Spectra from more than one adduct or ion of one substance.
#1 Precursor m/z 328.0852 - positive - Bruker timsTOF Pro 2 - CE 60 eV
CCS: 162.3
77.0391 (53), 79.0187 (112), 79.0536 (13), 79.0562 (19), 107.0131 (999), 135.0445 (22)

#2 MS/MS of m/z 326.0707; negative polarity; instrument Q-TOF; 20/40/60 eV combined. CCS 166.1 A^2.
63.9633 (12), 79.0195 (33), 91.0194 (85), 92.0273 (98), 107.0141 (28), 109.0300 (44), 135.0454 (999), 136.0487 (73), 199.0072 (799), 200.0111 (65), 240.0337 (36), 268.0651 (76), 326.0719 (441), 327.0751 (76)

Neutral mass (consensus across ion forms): 327.0779 from 328.0852 as [M+H]+; 327.0780 from 326.0707 as [M-H]-
formula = C14H17NO6S
fragments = from the [M+H]+ precursor, 107.0131 C6H3O2+; 79.0187 C5H3O+; 77.0391 C6H5+
smiles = O=S(=O)(c1cccc2c1OCCO2)N(CC(=O)O)C1CCC1
